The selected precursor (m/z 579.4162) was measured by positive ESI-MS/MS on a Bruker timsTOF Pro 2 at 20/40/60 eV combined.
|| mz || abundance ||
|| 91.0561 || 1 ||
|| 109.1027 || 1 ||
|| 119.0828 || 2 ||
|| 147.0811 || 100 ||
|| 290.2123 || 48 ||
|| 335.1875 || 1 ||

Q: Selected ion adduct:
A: [2M+H]+
Q: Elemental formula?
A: C18H27NO2
Q: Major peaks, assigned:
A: 290.2123 C18H28NO2+; 147.0811 C10H11O+
Q: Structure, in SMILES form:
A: c1(C(=O)NCCC2CCOC(C)C2)c(C)cc(C)cc1C
